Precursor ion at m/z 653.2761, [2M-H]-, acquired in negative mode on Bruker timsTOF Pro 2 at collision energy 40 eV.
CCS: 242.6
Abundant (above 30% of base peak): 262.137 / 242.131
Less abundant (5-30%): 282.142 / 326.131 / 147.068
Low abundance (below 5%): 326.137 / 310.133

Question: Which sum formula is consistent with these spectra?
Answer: C15H19F2N3O3
Question: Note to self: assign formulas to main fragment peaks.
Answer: 282.142 C14H18F2N3O-
Question: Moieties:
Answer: carboxylic acid, amide, pyrazole
Question: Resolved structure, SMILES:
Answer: Cn1nccc1C(NC(=O)CC12CCCCC1C2(F)F)C(=O)O
